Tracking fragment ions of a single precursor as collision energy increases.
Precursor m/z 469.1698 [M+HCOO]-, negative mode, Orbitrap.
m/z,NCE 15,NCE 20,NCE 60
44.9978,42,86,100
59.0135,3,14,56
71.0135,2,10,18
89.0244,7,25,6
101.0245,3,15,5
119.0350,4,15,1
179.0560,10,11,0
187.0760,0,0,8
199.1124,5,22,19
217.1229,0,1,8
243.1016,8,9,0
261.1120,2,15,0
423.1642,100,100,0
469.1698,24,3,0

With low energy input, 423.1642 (C21H27O9-) is the prominent product ion; with high energy input, 44.9978 (CHO2-) is.
Formula	C21H28O9
Np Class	Terpenoids > Sesquiterpenoids > Guaiane sesquiterpenoids
Smiles	O1C(CO)C(O)C(O)C(O)C1OCC1=CC(=O)C2=C(C)CCC3C(C)C(=O)OC3C12
Name	Crepidiaside B
